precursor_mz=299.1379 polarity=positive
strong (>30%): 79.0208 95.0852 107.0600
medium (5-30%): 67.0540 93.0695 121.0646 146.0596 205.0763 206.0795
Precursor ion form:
[M+H-H2O]+
Candidate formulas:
C7H22Cl2N10 (+1.9 ppm), C8H19F3N8S (+2.0 ppm), C10H25FN4O2S2 (+2.8 ppm), C17H20N2O4 (-3.5 ppm), C13H16N8O2 (+5.0 ppm); 21 CHNOPSFCl formulas within 5 ppm
Molecular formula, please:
C17H20N2O4
Which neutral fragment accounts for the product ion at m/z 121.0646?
C9H10N2O2
Structural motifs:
carboxylic acid; amide; benzene ring
Report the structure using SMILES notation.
CC(=O)Nc1ccc(NC(=O)C2CC(C)=CCC2C(=O)O)cc1
MS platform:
Orbitrap ID-X
Which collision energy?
NCE 60
